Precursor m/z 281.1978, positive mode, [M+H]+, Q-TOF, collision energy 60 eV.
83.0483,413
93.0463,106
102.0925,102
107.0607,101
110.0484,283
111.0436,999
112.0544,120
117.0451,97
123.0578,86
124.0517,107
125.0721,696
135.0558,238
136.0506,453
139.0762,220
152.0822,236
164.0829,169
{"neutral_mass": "280.1899", "formula": "C14H24N4O2", "precursor_ion": "C14H25N4O2+", "fragments": "136.0506 C6H6N3O+; 125.0721 C6H9N2O+; 83.0483 C5H7O+", "smiles": "CCn1ccnc(N2CC(C)N(CCO)C(C)C2)c1=O"}
